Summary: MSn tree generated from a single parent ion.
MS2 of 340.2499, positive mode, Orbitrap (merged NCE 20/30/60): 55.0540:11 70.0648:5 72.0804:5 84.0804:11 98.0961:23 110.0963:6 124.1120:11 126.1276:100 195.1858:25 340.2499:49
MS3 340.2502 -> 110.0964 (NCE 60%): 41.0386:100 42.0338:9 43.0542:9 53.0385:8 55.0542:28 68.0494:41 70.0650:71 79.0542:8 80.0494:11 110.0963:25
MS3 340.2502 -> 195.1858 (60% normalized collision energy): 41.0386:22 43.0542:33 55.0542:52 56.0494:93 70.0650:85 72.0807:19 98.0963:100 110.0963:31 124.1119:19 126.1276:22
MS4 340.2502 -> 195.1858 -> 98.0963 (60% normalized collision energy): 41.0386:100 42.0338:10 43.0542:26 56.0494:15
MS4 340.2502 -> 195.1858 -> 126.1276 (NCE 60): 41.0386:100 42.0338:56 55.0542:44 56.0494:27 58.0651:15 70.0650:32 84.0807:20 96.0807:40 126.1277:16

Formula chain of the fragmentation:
C20H30N5+ -(C13H18N4)-> C7H12N+
C20H30N5+ -(C8H7N3)-> C12H23N2+ -(C6H11N)-> C6H12N+
C20H30N5+ -(C8H7N3)-> C12H23N2+ -(C4H7N)-> C8H16N+
Identify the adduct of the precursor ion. [M+H]+
Candidate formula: C20H29N5
Write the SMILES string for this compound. CCCN1CCC(N2CCCC2c2nc(-c3ccccc3)n[nH]2)CC1
Proper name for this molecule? 4-[2-(5-PHENYL-4H-1,2,4-TRIAZOL-3-YL)PYRROLIDIN-1-YL]-1-PROPYLPIPERIDINE
